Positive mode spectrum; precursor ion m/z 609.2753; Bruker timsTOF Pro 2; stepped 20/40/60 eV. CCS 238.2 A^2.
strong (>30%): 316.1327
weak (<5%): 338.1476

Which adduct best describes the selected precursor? [2M+Na]+. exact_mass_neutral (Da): 293.1427. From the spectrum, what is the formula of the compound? C16H20FNO3. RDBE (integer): 7.
